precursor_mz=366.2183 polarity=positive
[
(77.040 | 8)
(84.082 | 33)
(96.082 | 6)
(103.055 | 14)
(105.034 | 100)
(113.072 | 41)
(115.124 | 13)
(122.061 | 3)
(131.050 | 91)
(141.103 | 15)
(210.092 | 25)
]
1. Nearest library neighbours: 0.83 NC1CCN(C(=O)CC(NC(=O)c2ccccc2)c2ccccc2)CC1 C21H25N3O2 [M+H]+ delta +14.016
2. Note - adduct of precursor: [M+H]+
3. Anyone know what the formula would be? C22H27N3O2
4. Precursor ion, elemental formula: C22H28N3O2+
5. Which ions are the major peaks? 131.050 C9H7O+, 113.072 C5H9N2O+, 105.034 C7H5O+
6. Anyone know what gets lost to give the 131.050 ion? C13H21N3O
7. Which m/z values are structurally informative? 105.034 = benzoyl, 84.082 = tetrahydropyridinium (piperidine type), 77.040 = phenyl
8. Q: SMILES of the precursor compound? CNC1CCN(C(=O)CC(NC(=O)c2ccccc2)c2ccccc2)CC1
9. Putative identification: N-{3-[4-(methylamino)piperidin-1-yl]-3-oxo-1-phenylpropyl}benzamide
10. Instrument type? Bruker timsTOF Pro 2
11. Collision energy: 40 eV
12. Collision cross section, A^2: 191.3
